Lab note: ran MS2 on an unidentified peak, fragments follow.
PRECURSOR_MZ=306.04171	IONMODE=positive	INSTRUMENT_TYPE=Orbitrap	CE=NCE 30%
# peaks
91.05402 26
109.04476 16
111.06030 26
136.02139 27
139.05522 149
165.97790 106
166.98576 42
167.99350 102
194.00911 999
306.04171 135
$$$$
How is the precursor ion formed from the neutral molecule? [M+H]+
Which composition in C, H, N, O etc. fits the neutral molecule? C15H12FNOS2
Which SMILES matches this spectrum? Fc1ccccc1OCCSc1nc2ccccc2s1
